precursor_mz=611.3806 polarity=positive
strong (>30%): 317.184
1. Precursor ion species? [2M+Na]+
2. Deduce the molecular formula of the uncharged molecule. C16H26N2O3
3. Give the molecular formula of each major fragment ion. 317.184 C16H26N2NaO3+
4. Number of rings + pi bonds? 5
5. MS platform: Bruker timsTOF Pro 2
6. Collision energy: 20 eV
7. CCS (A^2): 255.5
